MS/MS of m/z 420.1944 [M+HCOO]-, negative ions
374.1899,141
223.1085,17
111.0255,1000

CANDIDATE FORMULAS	C20H26FN3O3 (+1.0 ppm), C14H32Cl2FN5O (-1.6 ppm), C17H30ClF4NO (+2.6 ppm), C14H28F3N3O5 (-5.1 ppm), C10H30FN9OS2 (-9.8 ppm); 61 CHNOPSFCl formulas within 10 ppm
FORMULA	C20H26FN3O3
SMILES	CC(CNC(=O)C1CCOC1c1ccnn1C(C)C)Oc1ccccc1F
INSTRUMENT	Bruker timsTOF Pro 2
COLLISION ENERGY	20 eV
CCS	202.8
